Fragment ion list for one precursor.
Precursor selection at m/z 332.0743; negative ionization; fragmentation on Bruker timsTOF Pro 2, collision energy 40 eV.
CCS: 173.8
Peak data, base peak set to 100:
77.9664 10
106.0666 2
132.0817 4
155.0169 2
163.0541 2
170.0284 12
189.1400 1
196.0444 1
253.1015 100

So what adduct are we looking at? [M-H]-
Formula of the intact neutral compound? C12H19N3O4S2
Any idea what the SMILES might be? Cc1ccc(S(=O)(=O)NC2CCN(S(N)(=O)=O)CC2)cc1
Annotated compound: 4-(4-methylbenzenesulfonamido)piperidine-1-sulfonamide
